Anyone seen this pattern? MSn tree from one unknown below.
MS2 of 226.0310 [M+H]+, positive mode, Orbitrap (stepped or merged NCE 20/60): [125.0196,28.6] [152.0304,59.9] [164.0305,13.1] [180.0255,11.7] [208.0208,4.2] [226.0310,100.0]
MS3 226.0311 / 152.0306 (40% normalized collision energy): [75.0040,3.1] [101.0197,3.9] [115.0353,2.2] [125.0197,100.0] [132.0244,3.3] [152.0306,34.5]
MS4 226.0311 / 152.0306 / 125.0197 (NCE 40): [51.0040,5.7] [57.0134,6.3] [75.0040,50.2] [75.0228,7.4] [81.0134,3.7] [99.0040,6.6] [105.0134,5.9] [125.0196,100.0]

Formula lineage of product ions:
C10H6F2NO3+, minus C2H2O3 gives C8H4F2N+, minus CHN gives C7H3F2+
Question: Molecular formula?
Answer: C10H5F2NO3
Question: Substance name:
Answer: 6,7-difluoro-4-oxo-1,4-dihydroquinoline-3-carboxylic acid
Question: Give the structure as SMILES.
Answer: c1(F)cc2[nH]cc(C(=O)O)c(=O)c2cc1F
